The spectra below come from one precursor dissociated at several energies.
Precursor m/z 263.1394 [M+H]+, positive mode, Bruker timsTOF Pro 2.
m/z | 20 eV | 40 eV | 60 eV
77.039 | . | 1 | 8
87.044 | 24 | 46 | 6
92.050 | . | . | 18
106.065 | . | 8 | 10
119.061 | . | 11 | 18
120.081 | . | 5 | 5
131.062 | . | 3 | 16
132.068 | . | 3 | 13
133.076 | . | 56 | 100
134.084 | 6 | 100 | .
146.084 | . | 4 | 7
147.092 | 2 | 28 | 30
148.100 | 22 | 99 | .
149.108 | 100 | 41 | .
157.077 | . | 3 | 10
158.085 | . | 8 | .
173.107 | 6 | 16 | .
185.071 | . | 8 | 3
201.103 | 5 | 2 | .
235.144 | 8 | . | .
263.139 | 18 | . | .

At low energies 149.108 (C9H13N2+) dominates the spectrum; 133.076 (C8H9N2+) does so at high energies.
{"fragments": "173.107 C11H13N2+; 149.108 C9H13N2+; 148.100 C9H12N2+; 147.092 C9H11N2+; 134.084 C8H10N2+; 133.076 C8H9N2+; 132.068 C8H8N2+; 131.062 C8H7N2+", "formula": "C14H18N2O3", "smiles": "c1cccc2c1N(C)CCN2C(=O)C1COCCO1"}
